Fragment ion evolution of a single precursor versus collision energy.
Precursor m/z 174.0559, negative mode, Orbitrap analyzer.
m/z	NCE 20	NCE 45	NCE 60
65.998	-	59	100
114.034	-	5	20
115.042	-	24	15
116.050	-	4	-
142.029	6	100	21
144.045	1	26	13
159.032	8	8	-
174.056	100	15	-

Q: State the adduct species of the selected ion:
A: [M-H]-
Q: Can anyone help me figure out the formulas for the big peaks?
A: 144.045 C9H6NO-, 142.029 C9H4NO-, 115.042 C8H5N-, 114.034 C8H4N-
Q: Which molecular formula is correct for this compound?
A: C10H9NO2
Q: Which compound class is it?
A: Organoheterocyclic compounds > Indoles and derivatives > Indolecarboxylic acids and derivatives
Q: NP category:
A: Alkaloids / Tryptophan alkaloids
Q: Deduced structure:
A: COC(=O)c1c[nH]c2ccccc12
Q: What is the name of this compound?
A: Methyl indole-3-carboxylate
